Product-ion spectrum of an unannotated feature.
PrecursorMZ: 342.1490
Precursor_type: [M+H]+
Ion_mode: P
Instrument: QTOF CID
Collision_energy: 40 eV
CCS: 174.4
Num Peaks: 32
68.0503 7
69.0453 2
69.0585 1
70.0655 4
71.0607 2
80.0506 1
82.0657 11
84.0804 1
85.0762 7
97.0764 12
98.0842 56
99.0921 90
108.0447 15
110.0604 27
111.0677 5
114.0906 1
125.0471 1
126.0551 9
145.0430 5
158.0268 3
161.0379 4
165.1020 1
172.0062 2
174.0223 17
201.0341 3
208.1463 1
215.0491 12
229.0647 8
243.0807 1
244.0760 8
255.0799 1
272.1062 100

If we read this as [M+H]+, the neutral should be 342.1490 - 1.0073 = 341.1417 Da.
10 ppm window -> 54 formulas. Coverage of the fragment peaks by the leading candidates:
C13H17F2N7O2 +1.6 ppm, 99%
C15H23N3O4S +2.3 ppm, 99%
C9H24N7O3PS +5.4 ppm, 100%
Tied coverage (C15H23N3O4S / C9H24N7O3PS). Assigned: C15H23N3O4S | +2.3 ppm | RDBE 6
Breaking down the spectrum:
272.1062 C11H18N3O3S+, loss of C4H6O
174.0223 C6H8NO3S+, loss of C9H16N2O
110.0604 C6H8NO+, loss of C9H16N2O3S
108.0447 C6H6NO+, loss of C9H18N2O3S
99.0921 C5H11N2+, loss of C10H13NO4S
98.0842 C5H10N2+, loss of C10H14NO4S
97.0764 C5H9N2+, loss of C10H15NO4S
Putative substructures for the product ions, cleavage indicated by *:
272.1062 *N1CCCN(S(=O)(=O)c2cncc(OC)c2)CC1
174.0223 *S(=O)(=O)c1cncc(OC)c1
110.0604 *c1cncc(OC)c1
108.0447 *c1cncc(OC)c1
The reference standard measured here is 1-{4-[(5-methoxypyridin-3-yl)sulfonyl]-1,4-diazepan-1-yl}-2-methylpropan-1-one, C15H23N3O4S, COc1cncc(S(=O)(=O)N2CCCN(C(=O)C(C)C)CC2)c1.
